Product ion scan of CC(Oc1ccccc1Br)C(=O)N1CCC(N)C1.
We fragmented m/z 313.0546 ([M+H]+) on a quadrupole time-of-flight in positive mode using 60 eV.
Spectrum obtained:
68.0496  0.22 (C4H6N+)
69.0580  0.04 (C4H7N+)
70.0658  0.13 (C4H8N+)
74.0139  0.04 (C6H2+)
76.0318  0.07 (C6H4+)
82.0657  0.04 (C5H8N+)
84.0445  0.06 (C4H6NO+)
84.0824  0.04 (C5H10N+)
85.0408  0.10 (C3H5N2O+)
85.0763  0.74 (C4H9N2+)
91.0545  1.00 (C7H7+)
92.0619  0.45 (C7H8+)
94.0416  0.12 (C6H6O+)
96.0821  0.25 (C6H10N+)
113.1072  0.18 (C6H13N2+)
119.0489  0.29 (C8H7O+)
120.0578  0.88 (C8H8O+)
126.0904  0.08 (C7H12NO+)
154.9496  0.92 (C6H4Br+)
182.9575  0.05
